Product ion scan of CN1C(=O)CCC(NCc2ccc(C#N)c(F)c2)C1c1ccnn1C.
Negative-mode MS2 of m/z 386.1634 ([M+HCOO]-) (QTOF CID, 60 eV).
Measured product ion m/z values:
Ion at 118.0484, int. 4; Ion at 120.0247, int. 100 <C7H3FN->; Ion at 121.0649, int. 7; Ion at 121.0735, int. 2; Ion at 134.0414, int. 13 <C8H5FN->; Ion at 174.0643, int. 6
CCS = 189.8
